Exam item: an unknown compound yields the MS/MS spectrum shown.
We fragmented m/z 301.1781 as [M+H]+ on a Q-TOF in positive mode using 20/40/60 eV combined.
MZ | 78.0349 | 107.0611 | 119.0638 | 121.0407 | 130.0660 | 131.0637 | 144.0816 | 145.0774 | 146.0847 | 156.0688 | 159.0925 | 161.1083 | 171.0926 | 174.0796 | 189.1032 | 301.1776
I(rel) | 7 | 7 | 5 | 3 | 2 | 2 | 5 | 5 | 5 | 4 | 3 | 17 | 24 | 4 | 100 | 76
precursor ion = C15H21N6O+
fragments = 189.1032 C11H13N2O+; 171.0926 C11H11N2+; 161.1083 C10H13N2+
formula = C15H20N6O
rdbe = 9
smiles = CC1CN(c2ccccn2)CC1C(=O)N(C)Cc1nnc[nH]1
name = (3S,4S)-N,4-dimethyl-1-(pyridin-2-yl)-N-[(4H-1,2,4-triazol-3-yl)methyl]pyrrolidine-3-carboxamide
